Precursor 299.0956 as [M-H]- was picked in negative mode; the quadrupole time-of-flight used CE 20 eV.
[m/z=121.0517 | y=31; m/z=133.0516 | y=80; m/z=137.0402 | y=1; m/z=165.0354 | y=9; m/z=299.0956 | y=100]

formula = C15H13FN4O2
precursor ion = C15H12FN4O2-
fragments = 165.0354 C9H6FO2-, 133.0516 C6H5N4-, 121.0517 C5H5N4-
smiles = Cc1n[nH]c(NC(=O)C2COc3ccc(F)cc3C2)c1C#N
